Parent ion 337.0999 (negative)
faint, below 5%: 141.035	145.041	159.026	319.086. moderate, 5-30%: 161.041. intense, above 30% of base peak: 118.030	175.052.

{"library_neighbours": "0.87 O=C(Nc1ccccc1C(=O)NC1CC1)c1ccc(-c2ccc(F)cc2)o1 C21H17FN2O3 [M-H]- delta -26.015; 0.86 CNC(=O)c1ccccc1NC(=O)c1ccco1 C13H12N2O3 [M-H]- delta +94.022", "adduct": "[M-H]-", "candidate_formulas": "C19H15FN2O3 (+1.5 ppm), C22H14N2O2 (+4.9 ppm), C10H20FN6O2PS (-5.4 ppm), C11H20ClFN6OS (-5.9 ppm), C27H14 (-7.0 ppm); 82 CHNOPSFCl formulas within 10 ppm", "formula": "C19H15FN2O3", "smiles": "CNC(=O)c1ccccc1NC(=O)c1ccc(-c2ccc(F)cc2)o1", "instrument": "Bruker timsTOF Pro 2", "collision_energy": "40 eV", "ccs": "179.8"}
